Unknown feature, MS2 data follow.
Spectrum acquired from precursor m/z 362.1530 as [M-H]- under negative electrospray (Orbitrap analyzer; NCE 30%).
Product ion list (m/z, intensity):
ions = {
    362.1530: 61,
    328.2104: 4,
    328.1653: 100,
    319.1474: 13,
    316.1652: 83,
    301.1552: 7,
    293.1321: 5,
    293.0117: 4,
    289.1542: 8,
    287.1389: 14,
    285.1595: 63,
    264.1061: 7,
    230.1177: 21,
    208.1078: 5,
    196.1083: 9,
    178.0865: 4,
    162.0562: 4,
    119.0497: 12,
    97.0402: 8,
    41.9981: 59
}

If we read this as [M-H]-, the neutral should be 362.1530 + 1.0073 = 363.1603 Da.
Mass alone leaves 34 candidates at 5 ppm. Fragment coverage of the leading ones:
C13H26ClN7OS -1.5 ppm, 93%
C18H25N3O3S -3.8 ppm, 97%
C9H27FN7O3PS -4.1 ppm, 93%
Most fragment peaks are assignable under C18H25N3O3S, so it is kept (-3.8 ppm, RDBE 8).
Fragment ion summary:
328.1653 C18H22N3O3-, loss of hydrogen sulfide (H2S)
316.1652 C17H22N3O3-, loss of CH2S
285.1595 C17H21N2O2-, loss of CH3NOS
230.1177 C14H16NO2-, loss of C4H8N2OS
41.9981 CNO-, loss of C17H24N2O2S; cyanate
Identified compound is Biotinyl tyramide; C18H25N3O3S; O=C(CCCCC1SCC2NC(=O)NC21)NCCc1ccc(O)cc1
